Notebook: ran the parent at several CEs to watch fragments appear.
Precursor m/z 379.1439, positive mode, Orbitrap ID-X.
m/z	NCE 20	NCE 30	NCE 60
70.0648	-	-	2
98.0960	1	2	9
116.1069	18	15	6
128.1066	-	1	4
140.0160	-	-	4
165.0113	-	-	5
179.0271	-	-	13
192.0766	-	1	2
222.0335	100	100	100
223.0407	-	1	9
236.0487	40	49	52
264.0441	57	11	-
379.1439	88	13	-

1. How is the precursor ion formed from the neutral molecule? [M+H]+
2. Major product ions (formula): 264.0441 C11H10N3O3S+, 236.0487 C10H10N3O2S+, 116.1069 C6H14NO+
3. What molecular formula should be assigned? C17H22N4O4S
4. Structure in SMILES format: CC1CN(C(=O)CSc2ccnc3c2c(=O)n(C)c(=O)n3C)CC(C)O1
